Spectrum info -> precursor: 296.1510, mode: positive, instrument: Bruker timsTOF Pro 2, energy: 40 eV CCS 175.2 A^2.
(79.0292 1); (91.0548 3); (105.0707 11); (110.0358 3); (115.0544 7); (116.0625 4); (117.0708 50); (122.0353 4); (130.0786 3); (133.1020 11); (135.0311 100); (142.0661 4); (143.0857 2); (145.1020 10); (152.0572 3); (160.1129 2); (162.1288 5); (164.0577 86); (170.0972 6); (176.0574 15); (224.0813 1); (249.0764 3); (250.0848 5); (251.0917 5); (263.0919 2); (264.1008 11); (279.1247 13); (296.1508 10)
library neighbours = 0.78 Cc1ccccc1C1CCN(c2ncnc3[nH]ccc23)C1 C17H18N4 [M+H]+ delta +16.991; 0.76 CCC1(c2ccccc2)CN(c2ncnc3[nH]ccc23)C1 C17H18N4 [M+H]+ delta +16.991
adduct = [M+H]+
formula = C16H17N5O
precursor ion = C16H18N5O+
fragments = 279.1247 C16H15N4O+, 176.0574 C7H6N5O+, 164.0577 C6H6N5O+, 135.0311 C5H3N4O+, 117.0708 C9H9+
groups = benzene ring; pyrazole; pyrimidine
smiles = CCc1ccc2c(c1)CN(c1nc(=O)c3cn[nH]c3[nH]1)CC2
